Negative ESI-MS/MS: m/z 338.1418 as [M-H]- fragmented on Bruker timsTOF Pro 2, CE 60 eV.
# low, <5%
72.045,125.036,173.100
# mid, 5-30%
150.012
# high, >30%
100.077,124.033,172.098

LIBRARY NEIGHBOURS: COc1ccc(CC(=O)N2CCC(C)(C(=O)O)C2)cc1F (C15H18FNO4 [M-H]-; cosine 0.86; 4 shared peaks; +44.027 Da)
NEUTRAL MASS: 339.1482
FORMULA: C17H22FNO5
FRAGMENTS: 172.098 C8H14NO3-; 124.033 C7H5FO-; 100.077 C5H10NO-
RDBE: 7
SMILES: COc1ccc(CC(=O)N(CCC(=O)O)C2CCOCC2)cc1F
